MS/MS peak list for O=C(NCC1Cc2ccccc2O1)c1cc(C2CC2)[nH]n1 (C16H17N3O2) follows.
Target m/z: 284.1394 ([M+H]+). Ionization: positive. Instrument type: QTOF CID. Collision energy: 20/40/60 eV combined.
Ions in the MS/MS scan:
77.040; 17 / 79.055; 2 / 105.071; 9 / 107.050; 2 / 133.066; 21 / 135.056; 100 / 148.088; 3 / 152.082; 10 / 164.082; 5 / 178.098; 2 / 284.140; 37
Ion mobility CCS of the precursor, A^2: 169.4
